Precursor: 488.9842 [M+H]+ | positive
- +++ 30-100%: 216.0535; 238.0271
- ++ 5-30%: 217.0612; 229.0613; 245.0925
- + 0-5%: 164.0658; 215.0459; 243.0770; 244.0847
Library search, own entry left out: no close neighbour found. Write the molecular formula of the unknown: C19H15Cl3N2O5S. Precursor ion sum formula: C19H16Cl3N2O5S+. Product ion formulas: 245.0925 C13H13N2O3+; 243.0770 C13H11N2O3+; 238.0271 C11H9ClNO3+; 229.0613 C12H9N2O3+; 217.0612 C11H9N2O3+. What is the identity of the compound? Vonafexor. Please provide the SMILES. O=C(O)c1cc2c(Cl)c(N3CCN(S(=O)(=O)c4c(Cl)cccc4Cl)CC3)ccc2o1. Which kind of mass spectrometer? Orbitrap ID-X. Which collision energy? NCE 60.
